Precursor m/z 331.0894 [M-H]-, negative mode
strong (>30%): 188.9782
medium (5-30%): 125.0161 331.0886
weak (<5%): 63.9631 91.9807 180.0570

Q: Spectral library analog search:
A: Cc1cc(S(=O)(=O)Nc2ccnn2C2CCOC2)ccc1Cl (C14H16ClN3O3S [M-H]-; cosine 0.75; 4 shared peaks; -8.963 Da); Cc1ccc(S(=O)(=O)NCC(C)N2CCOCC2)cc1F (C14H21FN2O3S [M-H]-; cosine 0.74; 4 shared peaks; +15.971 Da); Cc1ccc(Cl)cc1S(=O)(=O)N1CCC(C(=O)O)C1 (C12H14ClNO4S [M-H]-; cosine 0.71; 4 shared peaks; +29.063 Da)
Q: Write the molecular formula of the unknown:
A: C14H21ClN2O3S
Q: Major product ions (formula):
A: 188.9782 C7H6ClO2S-, 125.0161 C7H6Cl-
Q: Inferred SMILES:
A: Cc1c(Cl)cccc1S(=O)(=O)NCC(C)N1CCOCC1
Q: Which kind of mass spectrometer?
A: Bruker timsTOF Pro 2
Q: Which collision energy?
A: 40 eV
Q: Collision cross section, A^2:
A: 176.2
